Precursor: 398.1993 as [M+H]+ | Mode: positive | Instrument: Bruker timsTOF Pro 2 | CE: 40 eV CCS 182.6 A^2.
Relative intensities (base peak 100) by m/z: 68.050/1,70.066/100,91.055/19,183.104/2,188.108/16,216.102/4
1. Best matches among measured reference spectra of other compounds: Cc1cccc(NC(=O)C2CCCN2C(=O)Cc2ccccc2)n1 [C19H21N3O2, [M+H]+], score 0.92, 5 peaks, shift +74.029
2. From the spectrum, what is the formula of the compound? C21H24FN5O2
3. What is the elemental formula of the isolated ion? C21H25FN5O2+
4. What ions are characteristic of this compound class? 91.055 = benzyl/tropylium; 70.066 = pyrrolinium (proline/pyrrolidine immonium)
5. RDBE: 12
6. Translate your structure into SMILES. O=C(C1CCCN1C(=O)Cc1ccccc1)N1CCN(c2ncc(F)cn2)CC1
